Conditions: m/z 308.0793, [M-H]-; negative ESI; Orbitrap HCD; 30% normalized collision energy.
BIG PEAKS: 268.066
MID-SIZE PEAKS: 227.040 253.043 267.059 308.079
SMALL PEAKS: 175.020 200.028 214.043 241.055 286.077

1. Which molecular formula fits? C13H13F2N5S
2. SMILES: C(C)c1cc2c(Nc3cnn(C)c3C(F)F)ncnc2s1
